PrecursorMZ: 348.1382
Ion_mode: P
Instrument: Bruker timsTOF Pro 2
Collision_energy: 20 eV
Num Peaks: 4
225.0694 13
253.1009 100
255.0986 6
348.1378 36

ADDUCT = [M+H]+
NEUTRAL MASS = 347.1304
FORMULA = C17H21N3O3S
SMILES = c1cc(N(CC)C(=O)c2cccc(S(=O)(=O)NC(C)C)c2)ccn1
